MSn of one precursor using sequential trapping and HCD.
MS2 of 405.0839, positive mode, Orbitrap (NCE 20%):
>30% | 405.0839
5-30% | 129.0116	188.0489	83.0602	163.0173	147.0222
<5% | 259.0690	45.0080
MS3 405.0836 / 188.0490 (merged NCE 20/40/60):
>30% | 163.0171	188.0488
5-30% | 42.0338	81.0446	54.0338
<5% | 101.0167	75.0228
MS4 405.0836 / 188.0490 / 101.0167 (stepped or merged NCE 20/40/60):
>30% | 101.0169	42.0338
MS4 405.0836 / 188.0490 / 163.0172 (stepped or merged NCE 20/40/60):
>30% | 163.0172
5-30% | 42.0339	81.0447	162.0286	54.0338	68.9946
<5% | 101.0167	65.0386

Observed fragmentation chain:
C15H16F3N4O4S+, minus C9H6F3NO2 gives C6H10N3O2S+, minus C3H5NO2 gives C3H5N2S+
ADDUCT	[M+H]+
FORMULA	C15H15F3N4O4S
SMILES	Cn1cnc(S(=O)(=O)NC2CCN(c3cccc(OC(F)(F)F)c3)C2=O)c1
